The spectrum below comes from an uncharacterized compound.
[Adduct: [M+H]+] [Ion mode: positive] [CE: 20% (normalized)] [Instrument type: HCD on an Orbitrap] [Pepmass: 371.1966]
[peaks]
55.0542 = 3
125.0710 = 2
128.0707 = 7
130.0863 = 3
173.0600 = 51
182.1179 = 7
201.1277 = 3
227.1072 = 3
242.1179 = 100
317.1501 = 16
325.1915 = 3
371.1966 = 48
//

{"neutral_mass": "370.1893", "precursor_ion": "C21H27N2O4+", "fragments": "317.1501 C17H21N2O4+; 242.1179 C15H16NO2+; 173.0600 C11H9O2+", "formula": "C21H26N2O4", "rdbe": "10", "groups": "carboxylic acid, amide, tertiary amine, benzene ring, furan", "smiles": "C(=O)(O)CN(CC1CC1)C1CC(NC(=O)c2coc3cc(C)c(C)cc23)C1"}
